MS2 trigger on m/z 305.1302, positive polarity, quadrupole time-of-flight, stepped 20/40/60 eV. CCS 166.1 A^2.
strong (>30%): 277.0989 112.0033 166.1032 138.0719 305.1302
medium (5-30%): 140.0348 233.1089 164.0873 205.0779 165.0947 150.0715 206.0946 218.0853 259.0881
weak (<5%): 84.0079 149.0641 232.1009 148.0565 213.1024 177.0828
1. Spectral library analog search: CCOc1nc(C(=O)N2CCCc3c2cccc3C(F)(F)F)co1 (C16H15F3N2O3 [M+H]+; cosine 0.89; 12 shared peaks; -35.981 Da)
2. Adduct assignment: [M+H]+
3. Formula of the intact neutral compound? C16H17FN2O3
4. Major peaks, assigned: 277.0989 C14H14FN2O3+; 233.1089 C13H14FN2O+; 205.0779 C11H10FN2O+; 166.1032 C10H13FN+; 164.0873 C10H11FN+; 140.0348 C6H6NO3+; 138.0719 C8H9FN+; 112.0033 C4H2NO3+
5. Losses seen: C2H4 (ethylene) to 277.0989
6. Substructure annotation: amide, benzene ring, aryl fluoride
7. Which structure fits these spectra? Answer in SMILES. CCOc1nc(C(=O)N2CCCc3ccc(F)c(C)c32)co1
